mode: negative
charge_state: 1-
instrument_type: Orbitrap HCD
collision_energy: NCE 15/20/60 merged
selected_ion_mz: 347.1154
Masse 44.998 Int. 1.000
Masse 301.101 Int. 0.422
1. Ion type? [M+HCOO]-
2. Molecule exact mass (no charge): 302.1168
3. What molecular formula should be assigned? C18H14N4O
4. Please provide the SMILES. N#Cc1cccc(C(=O)N2CC(n3cnc4ccccc43)C2)c1
